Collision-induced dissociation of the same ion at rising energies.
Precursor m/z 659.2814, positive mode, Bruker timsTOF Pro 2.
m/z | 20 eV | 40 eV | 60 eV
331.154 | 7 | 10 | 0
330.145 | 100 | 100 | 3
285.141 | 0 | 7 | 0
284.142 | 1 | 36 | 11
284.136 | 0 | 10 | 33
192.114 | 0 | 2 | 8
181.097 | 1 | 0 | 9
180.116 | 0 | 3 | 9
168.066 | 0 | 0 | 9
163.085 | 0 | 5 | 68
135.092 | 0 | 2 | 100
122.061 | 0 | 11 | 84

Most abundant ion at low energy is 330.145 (C17H20N3O4+); at high energy it is 135.092 (C8H11N2+).
How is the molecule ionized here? [2M+H]+. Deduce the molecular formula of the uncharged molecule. C17H19N3O4. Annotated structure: O=C(O)C1c2ccoc2CCN1C(=O)Cc1n[nH]c2c1CCCC2.
